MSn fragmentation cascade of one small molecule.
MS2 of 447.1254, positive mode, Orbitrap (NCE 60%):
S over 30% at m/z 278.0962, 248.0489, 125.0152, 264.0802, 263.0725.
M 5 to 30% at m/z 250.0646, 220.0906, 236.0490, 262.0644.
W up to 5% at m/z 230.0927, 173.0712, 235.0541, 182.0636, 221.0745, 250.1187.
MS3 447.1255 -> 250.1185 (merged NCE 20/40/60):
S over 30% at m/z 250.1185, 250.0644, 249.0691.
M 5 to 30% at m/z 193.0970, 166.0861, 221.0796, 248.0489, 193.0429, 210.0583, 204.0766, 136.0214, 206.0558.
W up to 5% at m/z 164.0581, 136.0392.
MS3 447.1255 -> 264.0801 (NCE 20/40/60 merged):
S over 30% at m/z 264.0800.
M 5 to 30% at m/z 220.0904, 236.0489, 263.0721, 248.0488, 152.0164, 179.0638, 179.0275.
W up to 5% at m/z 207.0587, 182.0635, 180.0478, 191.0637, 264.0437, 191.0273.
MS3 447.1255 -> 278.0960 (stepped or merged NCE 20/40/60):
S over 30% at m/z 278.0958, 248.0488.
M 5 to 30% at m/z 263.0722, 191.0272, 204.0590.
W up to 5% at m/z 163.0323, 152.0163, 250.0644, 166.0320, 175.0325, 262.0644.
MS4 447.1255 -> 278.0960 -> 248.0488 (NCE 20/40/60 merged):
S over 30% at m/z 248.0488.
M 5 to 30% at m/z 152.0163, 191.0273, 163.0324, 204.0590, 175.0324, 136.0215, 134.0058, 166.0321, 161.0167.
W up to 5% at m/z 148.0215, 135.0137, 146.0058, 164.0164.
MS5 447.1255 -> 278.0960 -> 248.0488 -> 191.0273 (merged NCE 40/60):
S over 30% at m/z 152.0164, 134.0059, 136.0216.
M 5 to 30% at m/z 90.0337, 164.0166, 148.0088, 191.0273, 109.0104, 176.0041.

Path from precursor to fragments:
C21H24ClN4O3S+ -(C9H10ClNO)-> C12H14N3O2S+
C21H24ClN4O3S+ -(C8H8ClNO)-> C13H16N3O2S+ -(C2H6)-> C11H10N3O2S+ -(C2H3NO)-> C9H7N2OS+
Question: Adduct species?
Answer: [M+H]+
Question: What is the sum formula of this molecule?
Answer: C21H23ClN4O3S
Question: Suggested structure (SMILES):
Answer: CCCc1cnc2c(c1SCC(=O)NCc1ccccc1Cl)c(=O)n(C)c(=O)n2C
